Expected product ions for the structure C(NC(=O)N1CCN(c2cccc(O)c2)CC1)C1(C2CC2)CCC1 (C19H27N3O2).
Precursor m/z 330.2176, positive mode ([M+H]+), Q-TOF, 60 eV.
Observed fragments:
S (over 30%): [134.060 [C8H8NO+]; 136.076 [C8H10NO+]]
M (5 to 30%): [77.038 [C6H5+]; 79.054 [C6H7+]; 91.054 [C7H7+]; 93.033 [C6H5O+]; 94.042; 106.065 [C7H8N+]; 107.049 [C7H7O+]; 117.058 [C8H7N+]; 118.066 [C8H8N+]; 120.044 [C7H6NO+]; 122.059 [C7H8NO+]; 133.052 [C8H7NO+]; 148.076 [C9H10NO+]; 179.118 [C10H15N2O+]]
Ion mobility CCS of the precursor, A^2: 186.3
